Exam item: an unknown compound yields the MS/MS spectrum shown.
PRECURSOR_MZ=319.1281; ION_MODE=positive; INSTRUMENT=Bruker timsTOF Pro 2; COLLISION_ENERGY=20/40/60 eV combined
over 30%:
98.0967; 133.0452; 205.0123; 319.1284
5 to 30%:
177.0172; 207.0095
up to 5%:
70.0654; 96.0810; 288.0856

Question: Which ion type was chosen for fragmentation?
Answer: [M+H]+
Question: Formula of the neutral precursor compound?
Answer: C17H19FN2OS
Question: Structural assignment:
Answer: CN1CCC(NC(=O)c2ccc(-c3ccc(F)cc3)s2)CC1
